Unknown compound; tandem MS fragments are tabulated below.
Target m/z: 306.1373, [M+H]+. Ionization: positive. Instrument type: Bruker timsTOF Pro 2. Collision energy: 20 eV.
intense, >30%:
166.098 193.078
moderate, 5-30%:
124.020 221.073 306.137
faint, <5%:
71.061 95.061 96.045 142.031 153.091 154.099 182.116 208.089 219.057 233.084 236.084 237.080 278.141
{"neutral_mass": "305.1288", "formula": "C14H16FN5O2", "groups": "amide, aniline nitrogen, pyridine, pyrrolidine, aryl fluoride", "smiles": "CN(C)c1noc(C2CCCN2C(=O)c2ccncc2F)n1"}
